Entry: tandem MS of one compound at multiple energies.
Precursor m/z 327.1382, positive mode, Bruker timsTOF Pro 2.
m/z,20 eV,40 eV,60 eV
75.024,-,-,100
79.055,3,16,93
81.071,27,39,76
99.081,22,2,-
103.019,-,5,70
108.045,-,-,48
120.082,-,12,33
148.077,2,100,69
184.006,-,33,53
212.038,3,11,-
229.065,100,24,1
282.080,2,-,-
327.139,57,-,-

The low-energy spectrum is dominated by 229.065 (C9H13N2O3S+), the high-energy spectrum by 75.024 (C6H3+).
By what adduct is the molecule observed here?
[M+H]+
Can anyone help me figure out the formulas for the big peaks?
229.065 C9H13N2O3S+, 212.038 C9H10NO3S+, 184.006 C7H6NO3S+, 148.077 C9H10NO+, 120.082 C5H14NS+, 103.019 C7H3O+, 99.081 C6H11O+, 81.071 C6H9+
Molecular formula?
C15H22N2O4S
Structure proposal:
CN(C)C(=O)c1cccc(S(=O)(=O)NC2CCCOCC2)c1
